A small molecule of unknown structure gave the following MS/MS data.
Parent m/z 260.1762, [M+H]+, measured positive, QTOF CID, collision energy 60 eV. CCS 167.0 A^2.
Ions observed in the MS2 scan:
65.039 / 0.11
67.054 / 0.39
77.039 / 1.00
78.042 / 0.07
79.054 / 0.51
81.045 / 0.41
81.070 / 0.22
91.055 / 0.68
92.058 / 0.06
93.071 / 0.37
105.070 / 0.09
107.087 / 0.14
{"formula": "C15H21N3O", "groups": "amide, pyrazole", "smiles": "O=C(Cn1cccn1)NC1CC2CC1C1CCCC21"}
